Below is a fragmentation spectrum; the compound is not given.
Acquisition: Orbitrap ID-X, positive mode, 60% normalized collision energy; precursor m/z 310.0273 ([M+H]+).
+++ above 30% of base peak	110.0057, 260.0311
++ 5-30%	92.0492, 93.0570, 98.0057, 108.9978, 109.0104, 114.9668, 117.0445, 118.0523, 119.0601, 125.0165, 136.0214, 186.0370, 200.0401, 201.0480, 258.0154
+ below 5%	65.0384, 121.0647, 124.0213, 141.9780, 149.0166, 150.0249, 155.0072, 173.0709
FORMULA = C13H9F2N3S2
GROUPS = thioether, benzene ring, thiophene
SMILES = FC(F)Sc1nnc(-c2cccs2)n1-c1ccccc1
